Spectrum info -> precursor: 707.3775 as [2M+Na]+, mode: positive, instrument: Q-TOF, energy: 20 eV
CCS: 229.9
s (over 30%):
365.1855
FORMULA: C20H26N2O3
RDBE: 9
